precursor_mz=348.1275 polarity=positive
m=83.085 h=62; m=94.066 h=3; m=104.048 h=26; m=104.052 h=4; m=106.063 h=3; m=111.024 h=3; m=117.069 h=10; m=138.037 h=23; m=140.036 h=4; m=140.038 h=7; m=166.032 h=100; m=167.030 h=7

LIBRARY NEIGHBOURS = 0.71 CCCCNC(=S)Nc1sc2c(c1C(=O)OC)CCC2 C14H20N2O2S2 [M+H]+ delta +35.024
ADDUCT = [M+H-NH3]+
CANDIDATE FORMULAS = C17H29ClO4S (-2.0 ppm), C18H24N2O4S (+3.0 ppm), C13H25ClN6O2S (+5.4 ppm), C11H24F3N4O4P (-5.4 ppm); 88 CHNOPSFCl formulas within 10 ppm
FORMULA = C18H24N2O4S
SMILES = CC(OC(=O)c1c(NC(=O)C2CCCCC2)sc2c1CCC2)C(N)=O
INSTRUMENT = Bruker timsTOF Pro 2
COLLISION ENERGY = 60 eV
CCS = 182.9
